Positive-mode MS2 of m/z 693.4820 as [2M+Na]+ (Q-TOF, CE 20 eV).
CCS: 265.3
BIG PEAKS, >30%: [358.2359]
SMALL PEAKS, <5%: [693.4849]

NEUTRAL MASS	335.2460
FORMULA	C20H33NO3
PRECURSOR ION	C40H66N2NaO6+
FRAGMENTS	358.2359 C20H33NNaO3+
RDBE	5
